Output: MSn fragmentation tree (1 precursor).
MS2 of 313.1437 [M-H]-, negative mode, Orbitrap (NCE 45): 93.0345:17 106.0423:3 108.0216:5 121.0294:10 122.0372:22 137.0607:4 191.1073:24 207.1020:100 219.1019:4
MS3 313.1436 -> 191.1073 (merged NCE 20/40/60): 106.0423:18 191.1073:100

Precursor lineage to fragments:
C19H21O4- -(C7H6O2)-> C12H15O2-
1. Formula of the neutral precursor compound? C19H22O4
2. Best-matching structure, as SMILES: O=C(CCCCc1ccc(O)cc1)CCc1ccc(O)c(O)c1
